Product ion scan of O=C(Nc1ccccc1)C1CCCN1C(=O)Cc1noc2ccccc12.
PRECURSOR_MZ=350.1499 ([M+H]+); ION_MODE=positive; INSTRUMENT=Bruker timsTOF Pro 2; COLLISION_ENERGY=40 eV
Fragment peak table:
68.050 20 <C4H6N+>, 70.065 999 <C4H8N+>, 72.082 64 <C4H10N+>, 120.046 93 <C7H6NO+>, 121.065 314, 132.045 372 <C8H6NO+>, 160.040 25 <C9H6NO2+>, 229.094 25, 229.100 33.
